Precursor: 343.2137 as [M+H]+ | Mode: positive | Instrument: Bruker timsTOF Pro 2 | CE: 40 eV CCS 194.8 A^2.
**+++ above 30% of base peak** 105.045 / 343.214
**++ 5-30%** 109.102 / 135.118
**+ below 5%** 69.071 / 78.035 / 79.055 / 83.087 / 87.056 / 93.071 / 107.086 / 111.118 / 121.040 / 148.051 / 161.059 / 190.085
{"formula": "C19H26N4O2", "smiles": "CC(CC(=O)N(C)Cc1nc(-c2cccnc2)no1)C1CCCCC1"}
